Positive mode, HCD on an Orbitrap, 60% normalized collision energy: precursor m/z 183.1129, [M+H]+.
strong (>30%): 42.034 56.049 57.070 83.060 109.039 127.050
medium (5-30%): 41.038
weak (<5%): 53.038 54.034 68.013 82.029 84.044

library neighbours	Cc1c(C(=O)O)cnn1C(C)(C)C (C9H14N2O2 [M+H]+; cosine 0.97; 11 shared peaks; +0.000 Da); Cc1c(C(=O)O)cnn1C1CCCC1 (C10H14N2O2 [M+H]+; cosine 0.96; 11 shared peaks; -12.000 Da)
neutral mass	182.1055
formula	C9H14N2O2
fragments	127.050 C5H7N2O2+; 109.039 C5H5N2O+; 83.060 C4H7N2+; 57.070 C4H9+; 41.038 C3H5+
smiles	Cc1nn(C(C)(C)C)cc1C(=O)O
